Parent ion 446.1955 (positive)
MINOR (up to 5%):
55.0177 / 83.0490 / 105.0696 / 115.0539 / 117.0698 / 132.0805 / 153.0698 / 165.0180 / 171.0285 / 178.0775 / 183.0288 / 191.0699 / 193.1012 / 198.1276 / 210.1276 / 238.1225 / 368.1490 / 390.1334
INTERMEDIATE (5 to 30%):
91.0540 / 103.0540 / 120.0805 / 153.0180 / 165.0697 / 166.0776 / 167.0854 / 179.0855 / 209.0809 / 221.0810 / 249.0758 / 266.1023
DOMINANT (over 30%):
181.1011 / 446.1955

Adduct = [M+H]+
Candidate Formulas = C28H28FNOS (+1.5 ppm), C27H27NO5 (-1.6 ppm), C28H23N5O (-4.6 ppm); 79 CHNOPSFCl formulas within 5 ppm
Formula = C27H27NO5
Fragments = 249.0758 C13H13O5+; 221.0810 C12H13O4+; 209.0809 C11H13O4+; 181.1011 C14H13+; 167.0854 C13H11+; 166.0776 C13H10+; 153.0180 C7H5O4+; 103.0540 C8H7+
Groups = amide; ketone; phenol; benzene ring
Smiles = O=C(COc1cc(O)c2c(c1)OC(C)(C)CC2=O)NCC(c1ccccc1)c1ccccc1
Instrument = Orbitrap ID-X
Collision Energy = stepped or merged NCE 20/30/60
